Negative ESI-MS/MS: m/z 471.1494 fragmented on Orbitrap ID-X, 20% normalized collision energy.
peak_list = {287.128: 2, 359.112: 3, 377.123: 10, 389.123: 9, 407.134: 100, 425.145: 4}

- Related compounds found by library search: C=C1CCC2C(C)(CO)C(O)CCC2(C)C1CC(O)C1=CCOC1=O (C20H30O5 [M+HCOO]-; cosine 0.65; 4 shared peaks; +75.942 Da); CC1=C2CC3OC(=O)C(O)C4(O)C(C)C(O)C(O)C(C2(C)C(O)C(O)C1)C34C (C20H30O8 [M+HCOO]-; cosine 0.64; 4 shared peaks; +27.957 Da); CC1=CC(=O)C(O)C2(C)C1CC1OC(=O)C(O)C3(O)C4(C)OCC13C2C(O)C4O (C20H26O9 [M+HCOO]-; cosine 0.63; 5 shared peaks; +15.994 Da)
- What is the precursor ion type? [M+HCOO]-
- Molecular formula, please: C20H26O10
- Formula, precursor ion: C21H27O12-
- Which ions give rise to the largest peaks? 407.134 C20H23O9-; 389.123 C20H21O8-; 377.123 C19H21O8-
- DBE: 8
- Ontology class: Prenol lipids
- From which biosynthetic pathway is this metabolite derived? Terpenoids / Triterpenoids
- Connectivity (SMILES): O1CC23C4CC5C(C)=CC(=O)C(O)C5(C)C2C(O)C(O)C1(CO)C3(O)C(O)C(=O)O4
- Compound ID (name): yadanziolide A
- Reported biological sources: Brucea javanica, Brucea mollis
